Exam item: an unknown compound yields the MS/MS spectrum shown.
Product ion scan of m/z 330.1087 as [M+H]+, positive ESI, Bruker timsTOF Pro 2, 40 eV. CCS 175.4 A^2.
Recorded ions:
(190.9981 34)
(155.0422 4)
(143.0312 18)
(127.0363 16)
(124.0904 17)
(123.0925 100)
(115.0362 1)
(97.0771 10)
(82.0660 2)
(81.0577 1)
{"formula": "C14H17F2N3O2S", "rdbe": "7", "smiles": "Cc1cc(S(=O)(=O)NC(C)c2cnn(C)c2C)c(F)cc1F"}
